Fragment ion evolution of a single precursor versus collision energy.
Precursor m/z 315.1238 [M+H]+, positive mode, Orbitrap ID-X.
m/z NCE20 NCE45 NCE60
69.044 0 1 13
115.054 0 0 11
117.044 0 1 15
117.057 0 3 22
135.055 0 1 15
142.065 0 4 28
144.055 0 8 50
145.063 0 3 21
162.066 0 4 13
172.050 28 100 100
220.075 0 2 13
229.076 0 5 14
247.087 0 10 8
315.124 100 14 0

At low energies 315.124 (C19H15N4O+) dominates the spectrum; 172.050 (C9H6N3O+) does so at high energies.
formula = C19H14N4O
smiles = O=C(Nc1ccc2ccccc2c1)c1ccc(-n2cccn2)nc1
